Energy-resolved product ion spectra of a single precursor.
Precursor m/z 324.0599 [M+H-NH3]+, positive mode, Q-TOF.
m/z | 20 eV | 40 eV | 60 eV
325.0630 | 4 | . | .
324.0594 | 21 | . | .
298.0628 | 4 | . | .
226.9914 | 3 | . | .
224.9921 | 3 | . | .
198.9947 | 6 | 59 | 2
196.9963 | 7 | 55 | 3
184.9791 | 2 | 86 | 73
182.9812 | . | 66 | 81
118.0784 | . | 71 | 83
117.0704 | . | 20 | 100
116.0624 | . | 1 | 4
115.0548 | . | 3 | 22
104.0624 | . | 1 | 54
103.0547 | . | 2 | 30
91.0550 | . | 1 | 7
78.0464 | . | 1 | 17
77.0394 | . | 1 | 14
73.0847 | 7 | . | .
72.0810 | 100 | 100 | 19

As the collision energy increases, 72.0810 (C4H10N+) gives way to 117.0704 (C9H9+) as the dominant ion.
- What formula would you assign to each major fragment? 196.9963 C9H10Br+; 182.9812 C8H8Br+; 118.0784 C9H10+; 117.0704 C9H9+; 115.0548 C9H7+; 104.0624 C8H8+; 103.0547 C8H7+; 77.0394 C6H5+
- Write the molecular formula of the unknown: C15H21BrN2O2
- What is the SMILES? Cc1cc(CCC(=O)N(CC(N)=O)C(C)C)ccc1Br
